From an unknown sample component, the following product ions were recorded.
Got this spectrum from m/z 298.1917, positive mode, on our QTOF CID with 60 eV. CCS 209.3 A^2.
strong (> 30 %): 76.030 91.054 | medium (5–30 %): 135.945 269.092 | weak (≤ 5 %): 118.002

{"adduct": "[M+H]+", "neutral_mass": "297.1841", "formula": "C18H23N3O", "smiles": "c1ccccc1C1CC(C)N(C(=O)Cc2c(C)n[nH]c2C)C1"}
